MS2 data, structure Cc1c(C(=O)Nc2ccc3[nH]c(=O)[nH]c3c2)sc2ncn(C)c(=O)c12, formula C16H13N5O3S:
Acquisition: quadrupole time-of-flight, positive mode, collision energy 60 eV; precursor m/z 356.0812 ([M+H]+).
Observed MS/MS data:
82.9951 = 75; 94.9946 = 59; 110.0062 = 172; 110.9906 = 42; 122.0062 = 163; 124.0216 = 93; 135.0555 = 133 C7H7N2O+; 138.0011 = 593; 140.0168 = 116; 148.0514 = 84 C7H6N3O+
150.0015 = 76 C7H4NOS+; 151.0320 = 41 C7H7N2S+; 179.0276 = 732 C8H7N2OS+; 181.0434 = 68 C8H9N2OS+; 207.0226 = 999 C9H7N2O2S+; 209.0175 = 56
